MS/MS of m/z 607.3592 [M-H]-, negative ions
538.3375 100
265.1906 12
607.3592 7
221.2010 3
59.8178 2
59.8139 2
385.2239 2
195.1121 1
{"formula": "C33H48N6O5", "precursor_ion": "C33H47N6O5-", "smiles": "CCC(C)C(NC(=O)C(CC1CCCCC1)NC(=O)c1ccno1)C(=O)NCc1cccc(C(=O)N2CCC(CN)CC2)c1", "instrument": "Orbitrap ID-X", "collision_energy": "NCE 30"}
